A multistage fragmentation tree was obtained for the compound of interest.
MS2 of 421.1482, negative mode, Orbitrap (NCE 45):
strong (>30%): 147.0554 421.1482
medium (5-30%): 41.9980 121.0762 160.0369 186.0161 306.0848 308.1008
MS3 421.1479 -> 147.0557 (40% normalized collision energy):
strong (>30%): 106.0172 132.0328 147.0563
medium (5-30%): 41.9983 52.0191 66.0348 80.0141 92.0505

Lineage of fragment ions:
C20H20F3N4O3- -(C12H13F3N2O2)-> C8H7N2O-
Q: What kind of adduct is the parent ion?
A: [M-H]-
Q: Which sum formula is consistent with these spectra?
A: C20H21F3N4O3
Q: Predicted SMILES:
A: O=C(Cn1nc(C(=O)N2CCOCC2)cc1C1CC1)Nc1cccc(C(F)(F)F)c1
